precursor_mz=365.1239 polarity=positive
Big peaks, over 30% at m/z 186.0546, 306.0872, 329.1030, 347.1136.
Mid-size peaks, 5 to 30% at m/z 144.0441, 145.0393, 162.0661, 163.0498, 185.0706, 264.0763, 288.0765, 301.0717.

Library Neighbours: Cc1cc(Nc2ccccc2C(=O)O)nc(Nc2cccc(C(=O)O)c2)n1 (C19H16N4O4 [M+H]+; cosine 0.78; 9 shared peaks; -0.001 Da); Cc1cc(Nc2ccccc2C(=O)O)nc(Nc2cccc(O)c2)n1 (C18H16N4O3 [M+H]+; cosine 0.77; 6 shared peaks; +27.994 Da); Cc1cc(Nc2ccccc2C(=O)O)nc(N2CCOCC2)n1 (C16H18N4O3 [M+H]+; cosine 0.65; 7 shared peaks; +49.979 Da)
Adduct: [M+H]+
Neutral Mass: 364.1172
Formula: C19H16N4O4
Neutral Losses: H2O (water) to 347.1136, H4O2 (two waters) to 329.1030
Groups: carboxylic acid, aniline nitrogen, benzene ring, pyrimidine
Smiles: Cc1cc(Nc2ccccc2C(=O)O)nc(Nc2ccc(C(=O)O)cc2)n1
Name: Bisanilinopyrimidine, 3k
Instrument: Orbitrap ID-X
Collision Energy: NCE 45%
